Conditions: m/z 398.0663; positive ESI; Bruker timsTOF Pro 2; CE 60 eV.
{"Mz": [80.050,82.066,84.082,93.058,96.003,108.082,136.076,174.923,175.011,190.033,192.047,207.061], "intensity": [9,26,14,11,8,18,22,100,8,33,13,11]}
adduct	[M+H]+
formula	C15H20BrN5OS
diagnostic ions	84.082 = tetrahydropyridinium (piperidine type)
smiles	Cc1c(C(=O)N(C)Cc2csc(Br)c2)nnn1C1CCNCC1
